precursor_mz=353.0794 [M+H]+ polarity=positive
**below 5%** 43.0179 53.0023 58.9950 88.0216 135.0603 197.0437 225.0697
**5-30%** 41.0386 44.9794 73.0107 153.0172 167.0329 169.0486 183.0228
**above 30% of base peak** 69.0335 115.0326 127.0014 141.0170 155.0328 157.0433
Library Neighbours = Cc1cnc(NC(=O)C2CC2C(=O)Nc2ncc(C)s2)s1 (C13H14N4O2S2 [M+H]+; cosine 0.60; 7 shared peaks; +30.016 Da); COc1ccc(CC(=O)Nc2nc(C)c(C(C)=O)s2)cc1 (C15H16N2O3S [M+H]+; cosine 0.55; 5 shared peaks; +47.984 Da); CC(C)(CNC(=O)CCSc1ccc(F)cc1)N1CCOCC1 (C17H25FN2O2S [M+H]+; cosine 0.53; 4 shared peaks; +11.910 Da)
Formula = C16H17FN2O2S2
Precursor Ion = C16H18FN2O2S2+
Fragments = 169.0486 C9H10FS+; 157.0433 C6H9N2OS+; 155.0328 C8H8FS+; 141.0170 C7H6FS+; 127.0014 C6H4FS+; 115.0326 C4H7N2S+; 73.0107 C3H5S+; 69.0335 C4H5O+
Smiles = c1cc(SCCCC(=O)Nc2nc(C)c(C(C)=O)s2)ccc1F
Instrument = Orbitrap ID-X
Collision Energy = NCE 60%
